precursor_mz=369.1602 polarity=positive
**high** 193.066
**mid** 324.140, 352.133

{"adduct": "[M+H]+", "formula": "C24H20N2O2", "fragments": "352.133 C24H18NO2+; 324.140 C23H18NO+; 193.066 C14H9O+", "smiles": "NC(=O)C1Cc2ccccc2CN1C(=O)c1ccc2c(c1)-c1ccccc1C2", "instrument": "Bruker timsTOF Pro 2", "collision_energy": "20 eV", "ccs": "280.7"}
